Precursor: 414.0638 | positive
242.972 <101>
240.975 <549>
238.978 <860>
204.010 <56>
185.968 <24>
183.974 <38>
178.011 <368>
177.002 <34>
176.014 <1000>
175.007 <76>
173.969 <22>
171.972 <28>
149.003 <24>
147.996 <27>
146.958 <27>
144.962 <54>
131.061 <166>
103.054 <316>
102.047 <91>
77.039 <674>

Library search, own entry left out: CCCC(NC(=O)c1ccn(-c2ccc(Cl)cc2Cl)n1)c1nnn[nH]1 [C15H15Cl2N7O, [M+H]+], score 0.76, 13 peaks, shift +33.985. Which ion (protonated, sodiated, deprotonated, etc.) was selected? [M+H]+. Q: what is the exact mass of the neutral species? 413.0559. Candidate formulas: C18H13Cl2N7O (+1.6 ppm), C9H16F4N5O5PS (+4.7 ppm), C19H15F4NOS2 (+8.2 ppm), C17H10F2N7O2P (-8.8 ppm); 234 CHNOPSFCl formulas within 10 ppm. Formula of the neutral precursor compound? C18H13Cl2N7O. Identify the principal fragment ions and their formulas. 238.978 C10H5Cl2N2O+, 144.962 C6H3Cl2+, 77.039 C6H5+. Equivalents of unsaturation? 15. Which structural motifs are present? amide, benzene ring, pyrazole, aryl chloride. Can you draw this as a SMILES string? O=C(NC(c1ccccc1)c1nn[nH]n1)c1ccn(-c2ccc(Cl)cc2Cl)n1. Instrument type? Bruker timsTOF Pro 2. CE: 60 eV. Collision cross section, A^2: 198.5.
